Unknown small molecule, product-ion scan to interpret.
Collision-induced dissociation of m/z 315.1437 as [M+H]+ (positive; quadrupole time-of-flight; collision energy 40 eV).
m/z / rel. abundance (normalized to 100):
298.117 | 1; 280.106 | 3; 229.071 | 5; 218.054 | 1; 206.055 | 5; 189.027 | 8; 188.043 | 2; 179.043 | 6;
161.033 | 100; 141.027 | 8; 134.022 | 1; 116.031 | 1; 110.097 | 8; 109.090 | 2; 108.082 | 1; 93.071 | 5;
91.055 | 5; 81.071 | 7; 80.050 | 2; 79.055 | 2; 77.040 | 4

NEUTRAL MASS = 314.1354
PRECURSOR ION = C14H18F3N4O+
FRAGMENTS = 189.027 C7H4F3N2O+, 161.033 C6H4F3N2+, 110.097 C7H12N+
FORMULA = C14H17F3N4O
GROUPS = amide, primary amine, pyrrolidine, pyrimidine, trifluoromethyl
SMILES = Cc1cc(C(F)(F)F)nc(C(=O)N2CC(N)C3(CCC3)C2)n1
